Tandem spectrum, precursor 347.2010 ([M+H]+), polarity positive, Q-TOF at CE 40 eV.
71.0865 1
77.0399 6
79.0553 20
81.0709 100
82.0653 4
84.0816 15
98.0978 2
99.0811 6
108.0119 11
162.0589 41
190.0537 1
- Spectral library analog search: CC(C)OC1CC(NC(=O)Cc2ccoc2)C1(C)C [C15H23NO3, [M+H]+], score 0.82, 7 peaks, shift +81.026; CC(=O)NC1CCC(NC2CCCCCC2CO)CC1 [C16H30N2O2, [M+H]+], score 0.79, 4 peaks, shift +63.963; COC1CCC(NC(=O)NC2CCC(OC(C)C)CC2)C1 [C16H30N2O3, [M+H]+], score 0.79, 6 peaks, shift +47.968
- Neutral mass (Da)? 346.1926
- What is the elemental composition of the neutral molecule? C16H30N2O4S
- Parent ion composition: C16H31N2O4S+
- What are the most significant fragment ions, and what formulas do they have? 162.0589 C6H12NO2S+; 108.0119 C2H6NO2S+; 84.0816 C5H10N+; 81.0709 C6H9+; 79.0553 C6H7+
- Characteristic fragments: 84.0816 = tetrahydropyridinium (piperidine type)
- Calc. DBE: 3
- What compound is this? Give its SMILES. CC(C)OC1CC(NC(=O)C2CCN(S(C)(=O)=O)CC2)C1(C)C
